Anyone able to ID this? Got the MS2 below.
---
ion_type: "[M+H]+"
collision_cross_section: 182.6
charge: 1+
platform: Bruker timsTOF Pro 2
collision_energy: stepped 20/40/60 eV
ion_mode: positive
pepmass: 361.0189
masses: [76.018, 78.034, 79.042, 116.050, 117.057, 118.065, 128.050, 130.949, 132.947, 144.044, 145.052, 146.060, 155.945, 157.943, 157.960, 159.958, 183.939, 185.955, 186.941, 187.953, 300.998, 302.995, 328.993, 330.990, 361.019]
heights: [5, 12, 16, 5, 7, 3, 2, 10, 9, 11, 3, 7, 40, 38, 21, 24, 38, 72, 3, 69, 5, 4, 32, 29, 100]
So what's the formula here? C16H13BrN2O3. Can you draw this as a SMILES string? COC(=O)c1ccc2c(c1)CCN2C(=O)c1cncc(Br)c1. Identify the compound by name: methyl 1-(5-bromopyridine-3-carbonyl)-2,3-dihydro-1H-indole-5-carboxylate.
